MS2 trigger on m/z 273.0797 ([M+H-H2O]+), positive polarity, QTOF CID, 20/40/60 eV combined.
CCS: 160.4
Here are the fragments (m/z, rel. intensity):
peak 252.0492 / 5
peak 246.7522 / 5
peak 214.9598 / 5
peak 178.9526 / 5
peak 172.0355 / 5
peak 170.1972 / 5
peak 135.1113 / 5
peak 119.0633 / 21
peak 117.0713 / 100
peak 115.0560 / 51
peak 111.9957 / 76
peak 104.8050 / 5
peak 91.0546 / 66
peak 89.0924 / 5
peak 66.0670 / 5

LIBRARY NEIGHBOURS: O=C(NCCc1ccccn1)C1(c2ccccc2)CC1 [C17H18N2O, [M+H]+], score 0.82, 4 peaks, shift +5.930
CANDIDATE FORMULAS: C15H15ClN2O2 (+2.7 ppm), C21H10N2 (-4.9 ppm), C11H21Cl2FO3 (-7.5 ppm), C12H19ClN2O2S (-8.9 ppm), C8H11F5N4O2 (+9.6 ppm); 49 CHNOPSFCl formulas within 10 ppm
FORMULA: C15H15ClN2O2
FRAGMENTS: 117.0713 C9H9+; 115.0560 C9H7+; 111.9957 C5H3ClN+; 91.0546 C7H7+
SMILES: O=C(NCC(CO)c1ccccc1)c1ccc(Cl)cn1
